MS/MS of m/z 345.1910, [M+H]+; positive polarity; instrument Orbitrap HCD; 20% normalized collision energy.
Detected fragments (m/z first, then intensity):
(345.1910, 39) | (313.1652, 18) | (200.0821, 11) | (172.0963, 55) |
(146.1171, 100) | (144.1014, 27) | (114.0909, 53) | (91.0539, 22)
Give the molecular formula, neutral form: C18H24N4O3
Top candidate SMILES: COCC1CC(OC)CN1C(=O)Nc1cnn(Cc2ccccc2)c1
